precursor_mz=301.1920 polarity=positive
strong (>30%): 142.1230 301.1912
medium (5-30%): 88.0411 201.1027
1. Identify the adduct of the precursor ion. [M+H-CH3OH]+
2. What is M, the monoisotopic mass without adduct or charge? 332.2100
3. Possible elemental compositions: C18H33ClO3 (-2.7 ppm), C19H28N2O3 (+2.8 ppm), C9H26F2N8O3 (+4.0 ppm), C16H32N2O3S (-7.3 ppm); 18 CHNOPSFCl formulas within 10 ppm
4. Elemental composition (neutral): C19H28N2O3
5. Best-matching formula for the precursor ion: C18H25N2O2+
6. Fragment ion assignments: 201.1027 C12H13N2O+, 142.1230 C8H16NO+, 88.0411 C3H6NO2+
7. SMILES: COC(C)(CNC(=O)N1CCOCC2(CCC2)C1)c1ccccc1
8. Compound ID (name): N-(2-methoxy-2-phenylpropyl)-6-oxa-9-azaspiro[3.6]decane-9-carboxamide
9. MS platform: Bruker timsTOF Pro 2
10. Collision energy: 20 eV
11. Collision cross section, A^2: 179.1
